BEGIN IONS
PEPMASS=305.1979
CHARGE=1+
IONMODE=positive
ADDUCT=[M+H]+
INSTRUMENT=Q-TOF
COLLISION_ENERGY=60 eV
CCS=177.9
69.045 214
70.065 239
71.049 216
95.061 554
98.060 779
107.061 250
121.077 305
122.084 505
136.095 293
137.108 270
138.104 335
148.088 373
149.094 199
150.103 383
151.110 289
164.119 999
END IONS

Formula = C16H24N4O2
Smiles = CC(C)c1nccc(N2CCN(C(=O)C3CCCO3)CC2)n1
